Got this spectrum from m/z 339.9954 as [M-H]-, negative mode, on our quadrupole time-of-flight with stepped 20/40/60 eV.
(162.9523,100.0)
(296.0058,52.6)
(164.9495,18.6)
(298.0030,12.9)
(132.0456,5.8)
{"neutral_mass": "341.0022", "candidate_formulas": "C15H10Cl2FNO3 (+1.5 ppm), C10H10ClF2N3O4S (-6.4 ppm), C10H16Cl2F3NS2 (-7.8 ppm), C17H6F2NO3P (-7.8 ppm), C7H11Cl2F2N3O6 (+9.9 ppm); 110 CHNOPSFCl formulas within 10 ppm", "formula": "C15H10Cl2FNO3", "smiles": "c1(C(=O)Nc2ccccc2CC(=O)O)cc(F)c(Cl)cc1Cl"}
